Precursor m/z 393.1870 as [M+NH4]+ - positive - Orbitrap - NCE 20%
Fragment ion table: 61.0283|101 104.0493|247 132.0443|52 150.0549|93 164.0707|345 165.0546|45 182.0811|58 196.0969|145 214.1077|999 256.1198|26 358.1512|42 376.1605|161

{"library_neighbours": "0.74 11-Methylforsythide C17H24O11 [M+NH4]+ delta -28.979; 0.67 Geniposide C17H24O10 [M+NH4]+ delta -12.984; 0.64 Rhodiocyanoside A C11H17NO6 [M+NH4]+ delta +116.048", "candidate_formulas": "C16H25NO9 (+0.6 ppm), C17H24ClF2N3O2 (+1.8 ppm), C17H26FNO5S (+4.3 ppm); 39 CHNOPSFCl formulas within 5 ppm", "formula": "C16H25NO9", "neutral_losses": "H3N (ammonia from the adduct) to 376.1605", "class": "Organooxygen compounds", "np_class": "Amino acids and Peptides > Amino acid glycosides", "smiles": "COC1CC(OC2OC(CO)C(O)C(O)C2O)C(=CC#N)C(O)C1OC", "name": "Simmondsin"}
